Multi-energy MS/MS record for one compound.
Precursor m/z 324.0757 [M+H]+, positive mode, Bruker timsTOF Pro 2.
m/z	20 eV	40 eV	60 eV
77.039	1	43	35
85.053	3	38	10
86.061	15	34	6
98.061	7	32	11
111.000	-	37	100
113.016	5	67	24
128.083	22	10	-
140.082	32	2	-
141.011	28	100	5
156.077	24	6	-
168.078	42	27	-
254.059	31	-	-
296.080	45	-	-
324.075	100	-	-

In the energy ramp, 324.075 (C14H15ClN3O4+) starts as the base peak and 111.000 (C6H4Cl+) ends as it.
FORMULA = C14H14ClN3O4
SMILES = O=C(COc1ccccc1Cl)N1CCOC(c2ncon2)C1
